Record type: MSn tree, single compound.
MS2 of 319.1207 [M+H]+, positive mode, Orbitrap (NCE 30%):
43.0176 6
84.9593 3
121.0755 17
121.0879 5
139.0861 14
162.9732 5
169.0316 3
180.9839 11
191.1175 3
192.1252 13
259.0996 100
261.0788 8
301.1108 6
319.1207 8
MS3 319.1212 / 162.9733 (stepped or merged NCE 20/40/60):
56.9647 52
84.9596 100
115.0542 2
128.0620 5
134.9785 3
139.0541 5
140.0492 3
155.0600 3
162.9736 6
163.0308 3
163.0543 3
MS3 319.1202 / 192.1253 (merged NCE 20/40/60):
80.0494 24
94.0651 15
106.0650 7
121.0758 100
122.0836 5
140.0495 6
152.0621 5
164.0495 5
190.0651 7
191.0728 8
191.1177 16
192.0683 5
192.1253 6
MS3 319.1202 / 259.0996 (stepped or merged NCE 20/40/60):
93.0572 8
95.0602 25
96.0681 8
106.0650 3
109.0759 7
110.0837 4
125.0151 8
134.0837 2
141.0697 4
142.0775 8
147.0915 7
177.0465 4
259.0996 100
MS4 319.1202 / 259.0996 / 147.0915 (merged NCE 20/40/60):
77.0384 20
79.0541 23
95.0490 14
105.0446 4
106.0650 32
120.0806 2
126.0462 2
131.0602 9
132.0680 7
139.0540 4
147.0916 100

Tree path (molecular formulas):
C17H20ClN2O2+, minus C6H4ClO gives C11H16N2O+
C17H20ClN2O2+, minus C2H4O2 gives C15H16ClN2+, minus C6H5Cl gives C9H11N2+
Which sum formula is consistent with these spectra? C17H19ClN2O2
Please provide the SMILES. CC(=O)C1C(c2ccc(Cl)cc2)c2c(n[nH]c2C)CC1(C)O
What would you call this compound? 1-[4-(4-chlorophenyl)-6-hydroxy-3,6-dimethyl-4,5,6,7-tetrahydro-2H-indazol-5-yl]ethanone
